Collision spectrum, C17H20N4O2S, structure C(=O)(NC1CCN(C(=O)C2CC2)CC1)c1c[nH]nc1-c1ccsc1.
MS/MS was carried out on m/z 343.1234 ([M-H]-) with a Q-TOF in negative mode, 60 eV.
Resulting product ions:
91.030 | 2 / 94.996 | 5 / 107.991 | 6 / 120.004 | 8 / 121.011 | 13 / 123.002 | 8
148.010 | 3 <C7H4N2S-> / 149.018 | 100 <C7H5N2S->
